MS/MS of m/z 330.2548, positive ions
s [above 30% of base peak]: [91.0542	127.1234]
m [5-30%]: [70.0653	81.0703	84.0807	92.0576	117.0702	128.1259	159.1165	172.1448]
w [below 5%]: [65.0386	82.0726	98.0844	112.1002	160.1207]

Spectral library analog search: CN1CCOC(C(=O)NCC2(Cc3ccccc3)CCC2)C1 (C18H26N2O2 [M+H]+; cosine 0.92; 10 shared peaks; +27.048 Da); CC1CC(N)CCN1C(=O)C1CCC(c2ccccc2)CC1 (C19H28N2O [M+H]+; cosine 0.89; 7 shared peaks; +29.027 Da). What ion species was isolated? [M+H]+. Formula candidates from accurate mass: C20H31N3O (+2.5 ppm), C19H36ClNO (-3.1 ppm), C10H29F2N9O (+3.7 ppm), C15H31F4N3 (+6.4 ppm); 8 CHNOPSFCl formulas within 10 ppm. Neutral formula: C20H31N3O. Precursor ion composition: C20H32N3O+. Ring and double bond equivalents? 7. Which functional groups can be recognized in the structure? amide; tertiary amine; benzene ring; piperazine. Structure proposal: CC(C(=O)NC1(c2ccccc2)CCCCC1)N1CCN(C)CC1. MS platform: Bruker timsTOF Pro 2. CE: 40 eV. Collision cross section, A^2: 179.3.
